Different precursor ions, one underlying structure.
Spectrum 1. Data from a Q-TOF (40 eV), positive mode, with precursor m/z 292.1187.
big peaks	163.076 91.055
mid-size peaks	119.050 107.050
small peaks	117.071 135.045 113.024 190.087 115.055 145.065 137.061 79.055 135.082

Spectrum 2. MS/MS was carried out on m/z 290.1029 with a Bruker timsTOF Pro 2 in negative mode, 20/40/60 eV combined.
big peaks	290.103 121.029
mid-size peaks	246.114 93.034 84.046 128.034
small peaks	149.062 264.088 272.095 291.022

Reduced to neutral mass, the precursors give 291.1114 from 292.1187 as [M+H]+; 291.1102 from 290.1029 as [M-H]-.
Formula	C15H17NO5
Fragments	from the [M-H]- precursor, 246.114 C14H16NO3-; 128.034 C5H6NO3-; 121.029 C7H5O2-; 93.034 C6H5O-; 84.046 C4H6NO-
Smiles	O=C(O)C1CC1C(=O)NCCc1ccc2c(c1)OCCO2
